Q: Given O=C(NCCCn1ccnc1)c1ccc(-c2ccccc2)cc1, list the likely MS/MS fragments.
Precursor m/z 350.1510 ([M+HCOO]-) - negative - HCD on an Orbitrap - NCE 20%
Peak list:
<5% | 67.0296
>30% | 44.9977,304.1457
